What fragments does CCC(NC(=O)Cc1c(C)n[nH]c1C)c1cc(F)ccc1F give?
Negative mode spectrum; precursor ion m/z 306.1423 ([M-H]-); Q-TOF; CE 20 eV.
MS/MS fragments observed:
94.057 23
109.078 45 C6H9N2-
113.021 40 C6H3F2-
134.071 223 C7H8N3-
177.060 191 C10H8FNO-
192.113 163 C10H14N3O-
286.134 40 C16H17FN3O-
306.143 999 C16H18F2N3O-
CCS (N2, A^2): 172.1
